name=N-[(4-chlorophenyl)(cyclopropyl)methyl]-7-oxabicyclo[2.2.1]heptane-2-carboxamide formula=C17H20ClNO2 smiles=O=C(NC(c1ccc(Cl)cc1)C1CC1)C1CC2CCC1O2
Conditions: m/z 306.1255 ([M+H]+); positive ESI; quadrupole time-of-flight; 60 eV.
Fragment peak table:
Mass  Rel. Int.
77.039  21.5
79.055  19.4
81.034  9.8
81.070  4.3
89.039  9.1
99.000  4.9
101.039  2.3
102.047  3.2
115.055  61.2
125.016  94.1
127.055  17.2
128.063  42.2
129.071  100.0
130.078  79.5
137.016  2.7
150.024  2.2
165.047  2.3
